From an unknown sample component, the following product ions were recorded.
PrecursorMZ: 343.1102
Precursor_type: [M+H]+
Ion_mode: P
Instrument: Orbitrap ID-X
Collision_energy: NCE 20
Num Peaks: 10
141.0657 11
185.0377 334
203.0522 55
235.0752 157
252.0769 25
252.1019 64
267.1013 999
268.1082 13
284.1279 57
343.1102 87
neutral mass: 342.1038
precursor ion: C18H19N2O3S+
fragments: 284.1279 C17H18NO3+, 267.1013 C17H15O3+, 252.1019 C16H14NO2+, 235.0752 C16H11O2+, 185.0377 C7H9N2O2S+
formula: C18H18N2O3S
rdbe: 11
groups: ester, methoxy, benzene ring
smiles: COC(=O)C1=C(C)NC(=S)NC1c1ccc(OC)c2ccccc12
